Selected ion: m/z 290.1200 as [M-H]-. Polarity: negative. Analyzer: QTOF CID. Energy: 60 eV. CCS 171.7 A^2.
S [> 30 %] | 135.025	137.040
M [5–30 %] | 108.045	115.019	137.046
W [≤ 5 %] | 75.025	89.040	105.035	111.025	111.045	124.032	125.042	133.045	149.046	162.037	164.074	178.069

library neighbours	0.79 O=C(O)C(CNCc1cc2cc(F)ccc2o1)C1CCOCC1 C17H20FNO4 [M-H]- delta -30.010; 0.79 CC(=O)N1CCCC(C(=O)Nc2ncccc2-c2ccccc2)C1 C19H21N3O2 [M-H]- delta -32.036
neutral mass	291.1271
candidate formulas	C7H20F2N5O3P (+0.3 ppm), C16H18FNO3 (+0.7 ppm), C11H22ClN5S (-4.0 ppm), C14H17F4NO (+9.1 ppm); 23 CHNOPSFCl formulas within 10 ppm
formula	C16H18FNO3
name	N-[1-(5-fluoro-1-benzofuran-2-yl)ethyl]-3-hydroxy-3-methylcyclobutane-1-carboxamide
smiles	CC(NC(=O)C1CC(C)(O)C1)c1cc2cc(F)ccc2o1
